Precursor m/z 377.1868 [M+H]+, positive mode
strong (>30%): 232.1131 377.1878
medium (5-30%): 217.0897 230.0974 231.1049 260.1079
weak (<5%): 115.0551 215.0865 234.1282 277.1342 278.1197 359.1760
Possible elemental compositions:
C23H24N2O3 (+2.2 ppm), C13H25ClF4N6 (+7.9 ppm), C16H29N2O6P (+8.5 ppm); 79 CHNOPSFCl formulas within 10 ppm
What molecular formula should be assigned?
C23H24N2O3
Annotated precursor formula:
C23H25N2O3+
Predicted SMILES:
Cc1nc2ccccc2c(-c2ccccc2)c1CC(=O)NC1CCOCC1O
MS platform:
Bruker timsTOF Pro 2
Which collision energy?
20/40/60 eV combined
Collision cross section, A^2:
194.0
